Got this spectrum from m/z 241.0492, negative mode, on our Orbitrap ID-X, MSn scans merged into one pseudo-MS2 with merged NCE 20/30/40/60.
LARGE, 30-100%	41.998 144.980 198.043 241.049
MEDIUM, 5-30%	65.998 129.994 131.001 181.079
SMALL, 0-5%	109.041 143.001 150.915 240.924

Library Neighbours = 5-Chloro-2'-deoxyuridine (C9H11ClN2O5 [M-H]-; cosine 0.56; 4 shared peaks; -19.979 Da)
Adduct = [M-H]-
Candidate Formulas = C15H11FS (-0.3 ppm), C9H19ClOS2 (-0.4 ppm), C9H11ClN4O2 (-2.4 ppm); 13 CHNOPSFCl formulas within 5 ppm
Formula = C9H11ClN4O2
Fragments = 198.043 C8H9ClN3O-; 144.980 C4H2ClN2O2-; 131.001 C4H4ClN2O-; 129.994 C4H3ClN2O-
Smiles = N=C1CCCN1Cc1nc(O)nc(O)c1Cl
Name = Tipiracil
